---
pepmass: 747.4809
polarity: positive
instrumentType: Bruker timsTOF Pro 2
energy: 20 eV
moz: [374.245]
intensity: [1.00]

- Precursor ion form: [2M+H]+
- Suggest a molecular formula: C21H31N3O3
- double_bond_equivalents: 8
